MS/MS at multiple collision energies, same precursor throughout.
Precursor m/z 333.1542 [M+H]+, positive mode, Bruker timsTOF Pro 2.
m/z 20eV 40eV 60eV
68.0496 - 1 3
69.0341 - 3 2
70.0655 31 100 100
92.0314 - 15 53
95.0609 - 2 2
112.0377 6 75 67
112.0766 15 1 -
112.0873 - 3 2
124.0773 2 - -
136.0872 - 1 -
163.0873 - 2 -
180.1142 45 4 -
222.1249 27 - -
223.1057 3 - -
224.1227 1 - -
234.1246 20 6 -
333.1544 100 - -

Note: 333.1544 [C14H20F3N4O2+] is the top peak at low CE, replaced by 70.0655 [C4H8N+] once the energy is high.
Fragments: 234.1246 C12H16N3O2+, 222.1249 C11H16N3O2+, 112.0766 C6H10NO+, 112.0377 C3H5F3N+, 92.0314 C3H4F2N+, 70.0655 C4H8N+
Formula: C14H19F3N4O2
Smiles: O=C(CCNCC(F)(F)F)N1CCCC1c1noc(C2CC2)n1
Name: 1-[2-(5-cyclopropyl-1,2,4-oxadiazol-3-yl)pyrrolidin-1-yl]-3-[(2,2,2-trifluoroethyl)amino]propan-1-one
